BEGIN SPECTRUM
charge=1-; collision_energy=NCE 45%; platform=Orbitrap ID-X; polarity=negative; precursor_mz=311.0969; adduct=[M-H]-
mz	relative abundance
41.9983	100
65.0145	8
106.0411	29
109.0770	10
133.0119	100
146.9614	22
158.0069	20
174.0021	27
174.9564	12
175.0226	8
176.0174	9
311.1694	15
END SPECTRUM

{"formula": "C16H16N4OS", "groups": "amide; benzene ring; thiophene; pyrazole", "smiles": "CCn1ncc(C=NNC(=O)c2csc3ccccc23)c1C", "name": "N'-[(E)-(1-ethyl-5-methyl-1H-pyrazol-4-yl)methylidene]-1-benzothiophene-3-carbohydrazide"}
